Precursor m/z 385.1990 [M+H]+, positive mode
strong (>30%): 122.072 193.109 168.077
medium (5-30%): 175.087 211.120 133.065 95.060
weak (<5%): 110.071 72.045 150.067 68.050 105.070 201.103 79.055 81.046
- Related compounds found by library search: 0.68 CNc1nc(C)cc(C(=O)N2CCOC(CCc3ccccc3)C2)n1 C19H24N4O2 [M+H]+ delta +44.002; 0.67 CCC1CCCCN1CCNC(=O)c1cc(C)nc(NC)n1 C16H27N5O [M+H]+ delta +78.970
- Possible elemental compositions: C19H24N6O3 (+1.9 ppm), C17H29N4O4P (-2.4 ppm), C9H22F6N10 (-4.1 ppm), C14H25ClN10O (+4.1 ppm), C20H33O3PS (+7.6 ppm); 76 CHNOPSFCl formulas within 10 ppm
- Predicted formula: C19H24N6O3
- Which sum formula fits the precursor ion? C19H25N6O3+
- Double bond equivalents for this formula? 11
- What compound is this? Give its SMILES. n1nc(-c2ccc(C)c(C)c2)oc1C(C)Nc1cnn(CC(=O)NCCO)c1
- Instrument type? Bruker timsTOF Pro 2
- CE: 40 eV
- Collision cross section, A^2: 190.2
